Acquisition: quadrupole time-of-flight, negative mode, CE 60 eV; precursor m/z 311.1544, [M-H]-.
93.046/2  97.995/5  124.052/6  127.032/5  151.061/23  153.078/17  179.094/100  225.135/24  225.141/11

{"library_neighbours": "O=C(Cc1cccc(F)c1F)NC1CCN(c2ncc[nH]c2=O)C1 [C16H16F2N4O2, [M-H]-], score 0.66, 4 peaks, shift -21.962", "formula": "C14H24N4O2S", "name": "N-(5-ethyl-1,3-thiazol-2-yl)-4-(1-hydroxybutan-2-yl)piperazine-1-carboxamide", "smiles": "CCc1cnc(NC(=O)N2CCN(C(CC)CO)CC2)s1"}
